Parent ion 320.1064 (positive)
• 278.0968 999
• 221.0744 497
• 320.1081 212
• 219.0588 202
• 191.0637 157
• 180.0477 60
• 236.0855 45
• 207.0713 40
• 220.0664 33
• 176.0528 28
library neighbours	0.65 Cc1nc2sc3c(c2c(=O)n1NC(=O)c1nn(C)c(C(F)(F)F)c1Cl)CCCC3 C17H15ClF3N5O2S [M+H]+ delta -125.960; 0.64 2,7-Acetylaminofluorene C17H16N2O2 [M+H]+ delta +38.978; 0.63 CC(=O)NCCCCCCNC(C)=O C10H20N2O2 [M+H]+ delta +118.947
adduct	[M+H]+
candidate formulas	C15H17N3O3S (+0.2 ppm), C13H11F2N7O (-0.6 ppm), C16H10FN7 (+3.0 ppm), C12H15F2N3O5 (+3.6 ppm); 31 CHNOPSFCl formulas within 5 ppm
formula	C15H17N3O3S
smiles	CC(=O)N(C(C)=O)n1c(C)nc2sc3c(c2c1=O)CCCC3
instrument	Orbitrap ID-X
collision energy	stepped or merged NCE 20/30/60
